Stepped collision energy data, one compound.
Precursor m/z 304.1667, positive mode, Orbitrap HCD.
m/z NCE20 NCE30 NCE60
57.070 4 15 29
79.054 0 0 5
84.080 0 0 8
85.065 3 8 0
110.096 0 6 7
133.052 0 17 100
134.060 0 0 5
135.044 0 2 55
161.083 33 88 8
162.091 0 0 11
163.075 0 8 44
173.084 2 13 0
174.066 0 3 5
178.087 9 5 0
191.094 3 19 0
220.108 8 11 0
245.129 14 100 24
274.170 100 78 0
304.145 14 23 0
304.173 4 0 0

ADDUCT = [M+H]+
FRAGMENTS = 220.108 C11H14N3O2+, 57.070 C4H9+
FORMULA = C16H21N3O3
SMILES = CCCCC(=O)Nc1nonc1-c1ccc(OCC)c(C)c1
NAME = N-[4-(4-ethoxy-3-methylphenyl)-1,2,5-oxadiazol-3-yl]pentanamide
